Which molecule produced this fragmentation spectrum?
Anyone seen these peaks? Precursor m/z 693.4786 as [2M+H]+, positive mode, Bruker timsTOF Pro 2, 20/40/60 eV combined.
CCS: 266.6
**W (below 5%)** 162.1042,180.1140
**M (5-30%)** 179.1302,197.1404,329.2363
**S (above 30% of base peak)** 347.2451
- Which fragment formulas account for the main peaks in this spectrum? 347.2451 C19H31N4O2+; 329.2363 C19H29N4O+; 197.1404 C9H17N4O+; 179.1302 C9H15N4+
- Formula: C19H30N4O2
- Structural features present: amide; alcohol
- SMILES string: Cn1cnnc1C1CC(O)C(CNC(=O)C(C2CCC2)C2CCC2)C1
